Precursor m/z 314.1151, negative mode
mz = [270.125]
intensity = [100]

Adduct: [M-H]-
Formula: C16H17N3O4
Fragments: 270.125 C15H16N3O2-
Rdbe: 10
Smiles: Cc1ccn2c(=O)c(C(=O)N3CCCCC3C(=O)O)cnc2c1
Instrument: Bruker timsTOF Pro 2
Collision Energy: 20 eV
Ccs: 182.2
